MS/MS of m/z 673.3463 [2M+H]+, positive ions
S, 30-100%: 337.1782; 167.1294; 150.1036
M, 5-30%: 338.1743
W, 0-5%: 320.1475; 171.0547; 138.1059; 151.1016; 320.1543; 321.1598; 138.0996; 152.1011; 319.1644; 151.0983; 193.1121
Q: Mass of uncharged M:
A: 336.1699
Q: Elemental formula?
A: C18H20N6O
Q: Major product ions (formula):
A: 337.1782 C18H21N6O+; 320.1475 C18H18N5O+; 167.1294 C8H15N4+; 150.1036 C8H12N3+
Q: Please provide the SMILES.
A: O=C(NCc1nnc2n1CCCCC2)c1cc(-c2ccccc2)[nH]n1
Q: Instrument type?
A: Bruker timsTOF Pro 2
Q: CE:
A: 60 eV
Q: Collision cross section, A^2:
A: 267.9
